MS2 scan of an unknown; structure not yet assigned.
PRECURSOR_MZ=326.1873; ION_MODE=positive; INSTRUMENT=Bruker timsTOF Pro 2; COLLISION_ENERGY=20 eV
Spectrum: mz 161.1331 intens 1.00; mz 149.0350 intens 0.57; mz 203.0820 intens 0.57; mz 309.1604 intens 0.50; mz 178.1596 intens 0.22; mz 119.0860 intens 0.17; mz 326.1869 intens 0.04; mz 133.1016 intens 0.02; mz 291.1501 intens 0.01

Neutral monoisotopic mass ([M+H]+): 326.1873 - 1.0073 = 325.1800 Da
27 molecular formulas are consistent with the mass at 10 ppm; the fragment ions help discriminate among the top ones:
C16H24FN3O3 -0.4 ppm, 65%
C11H25ClFN7O +2.2 ppm, 75%
C10H25FN7O2P +2.7 ppm, 75%
C19H23N3O2 +3.1 ppm, 100%
C9H21F2N9O2 +4.3 ppm, 75%
Scoring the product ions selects C19H23N3O2 (mass error +3.1 ppm, RDBE 10).
Diagnostic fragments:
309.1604 C19H21N2O2+, loss of ammonia (H3N)
203.0820 C11H11N2O2+, loss of C8H13N
178.1596 C12H20N+, loss of C7H4N2O2
161.1331 C12H17+, loss of C7H7N3O2
149.0350 C7H5N2O2+, loss of C12H19N
119.0860 C9H11+, loss of C10H13N3O2
Substructures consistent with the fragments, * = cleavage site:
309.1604 *C(=O)c1ncccc1C(=O)NCC(C)(C)c1ccc(CC)cc1
203.0820 *C(=O)c1ncccc1C(=O)NCC(*)(C)C
178.1596 *NCC(C)(C)c1ccc(CC)cc1
161.1331 *CC(C)(C)c1ccc(CC)cc1
Assigned: N3-[2-(4-ethylphenyl)-2-methylpropyl]pyridine-2,3-dicarboxamide / C19H23N3O2 / CCc1ccc(C(C)(C)CNC(=O)c2cccnc2C(N)=O)cc1
